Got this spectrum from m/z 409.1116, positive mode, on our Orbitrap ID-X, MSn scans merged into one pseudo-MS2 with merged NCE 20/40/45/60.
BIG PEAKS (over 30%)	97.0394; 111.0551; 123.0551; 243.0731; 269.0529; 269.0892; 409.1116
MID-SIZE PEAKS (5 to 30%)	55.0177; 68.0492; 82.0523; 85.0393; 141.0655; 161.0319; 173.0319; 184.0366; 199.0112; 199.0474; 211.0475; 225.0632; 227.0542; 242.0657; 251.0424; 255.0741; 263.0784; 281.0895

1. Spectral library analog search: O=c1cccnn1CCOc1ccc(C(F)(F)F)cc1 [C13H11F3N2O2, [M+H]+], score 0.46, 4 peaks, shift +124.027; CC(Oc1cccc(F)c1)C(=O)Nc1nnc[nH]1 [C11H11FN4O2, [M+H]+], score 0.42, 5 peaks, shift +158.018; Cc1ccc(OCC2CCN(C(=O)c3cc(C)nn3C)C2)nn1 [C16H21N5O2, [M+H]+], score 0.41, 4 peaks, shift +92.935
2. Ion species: [M+H]+
3. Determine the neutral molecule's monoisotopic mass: 408.1045
4. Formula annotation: C18H15F3N4O4
5. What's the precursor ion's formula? C18H16F3N4O4+
6. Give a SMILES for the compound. O=C1C=CN(c2c(F)cc(N3CC(CNc4ccon4)OC3=O)c(F)c2F)CC1
7. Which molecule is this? Contezolid
